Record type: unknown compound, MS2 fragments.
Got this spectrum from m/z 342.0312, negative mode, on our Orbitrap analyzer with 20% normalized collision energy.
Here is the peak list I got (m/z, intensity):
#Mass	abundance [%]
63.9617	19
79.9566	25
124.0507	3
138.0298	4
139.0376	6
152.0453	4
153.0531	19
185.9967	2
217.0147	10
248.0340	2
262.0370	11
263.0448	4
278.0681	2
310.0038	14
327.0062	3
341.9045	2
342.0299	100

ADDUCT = [M-H]-
NEUTRAL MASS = 343.0394
PRECURSOR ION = C13H13ClN3O4S-
FRAGMENTS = 310.0038 C12H9ClN3O3S-; 153.0531 C6H7N3O2-; 139.0376 C5H5N3O2-; 79.9566 O3S-; 63.9617 O2S-
NEUTRAL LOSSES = CH4O (methanol) to 310.0038
FORMULA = C13H14ClN3O4S
RDBE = 8
GROUPS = methoxy, aniline nitrogen, sulfonamide, benzene ring, pyrimidine, aryl chloride
SMILES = COc1ncc(NS(=O)(=O)Cc2cccc(Cl)c2)c(OC)n1
